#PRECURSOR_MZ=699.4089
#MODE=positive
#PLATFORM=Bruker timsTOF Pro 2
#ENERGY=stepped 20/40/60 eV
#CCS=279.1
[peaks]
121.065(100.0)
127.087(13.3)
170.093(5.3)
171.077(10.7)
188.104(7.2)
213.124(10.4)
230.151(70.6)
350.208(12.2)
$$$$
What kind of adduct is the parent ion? [2M+H]+. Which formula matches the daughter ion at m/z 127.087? C6H11N2O+. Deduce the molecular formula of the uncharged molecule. C18H27N3O4. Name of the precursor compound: propan-2-yl 4-{[(4,5,6,7-tetrahydro-1-benzofuran-4-yl)carbamoyl]amino}piperidine-1-carboxylate. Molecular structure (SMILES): CC(C)OC(=O)N1CCC(NC(=O)NC2CCCc3occc32)CC1.
